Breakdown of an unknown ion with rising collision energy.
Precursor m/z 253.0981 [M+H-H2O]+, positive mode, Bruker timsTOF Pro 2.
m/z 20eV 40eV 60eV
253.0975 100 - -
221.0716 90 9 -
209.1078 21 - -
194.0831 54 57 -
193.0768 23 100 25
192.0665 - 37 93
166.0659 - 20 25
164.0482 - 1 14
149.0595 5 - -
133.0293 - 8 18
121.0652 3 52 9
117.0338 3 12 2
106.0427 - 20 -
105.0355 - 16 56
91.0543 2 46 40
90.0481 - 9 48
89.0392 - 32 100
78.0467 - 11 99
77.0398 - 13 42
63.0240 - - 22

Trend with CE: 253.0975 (C15H13N2O2+) dominant early, 89.0392 (C7H5+) dominant late.
Fragments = 221.0716 C14H9N2O+, 194.0831 C13H10N2+, 193.0768 C13H9N2+, 133.0293 C8H5O2+, 121.0652 C8H9O+, 117.0338 C8H5O+, 106.0427 C7H6O+, 105.0355 C7H5O+
Formula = C15H14N2O3
Smiles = COC(=O)c1ccc(C)c(NC(=O)c2ccccn2)c1
